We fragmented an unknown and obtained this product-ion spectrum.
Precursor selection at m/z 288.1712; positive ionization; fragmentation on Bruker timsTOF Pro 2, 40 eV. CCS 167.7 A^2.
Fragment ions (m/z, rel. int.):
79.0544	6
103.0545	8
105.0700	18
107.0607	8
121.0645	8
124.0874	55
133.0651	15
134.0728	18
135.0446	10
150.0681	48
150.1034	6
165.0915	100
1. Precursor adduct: [M+H]+
2. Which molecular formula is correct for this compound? C16H21N3O2
3. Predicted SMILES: COc1ccc(C(C)Nc2nc(C)cc(C)n2)cc1OC
